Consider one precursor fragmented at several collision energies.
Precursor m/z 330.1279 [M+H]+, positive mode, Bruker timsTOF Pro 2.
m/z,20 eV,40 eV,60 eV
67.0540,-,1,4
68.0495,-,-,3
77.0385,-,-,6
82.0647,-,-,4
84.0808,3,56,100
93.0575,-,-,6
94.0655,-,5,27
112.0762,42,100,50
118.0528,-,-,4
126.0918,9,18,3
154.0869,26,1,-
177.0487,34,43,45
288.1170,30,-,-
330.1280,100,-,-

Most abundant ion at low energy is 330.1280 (C17H20N3O2S+); at high energy it is 84.0808 (C5H10N+).
- Fragment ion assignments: 288.1170 C15H18N3OS+; 177.0487 C9H9N2S+; 154.0869 C8H12NO2+; 126.0918 C7H12NO+; 112.0762 C6H10NO+; 94.0655 C6H8N+; 84.0808 C5H10N+
- Anyone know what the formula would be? C17H19N3O2S
- Which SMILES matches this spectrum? CC(=O)N1CCC(C(=O)Nc2cccc(-c3nccs3)c2)CC1
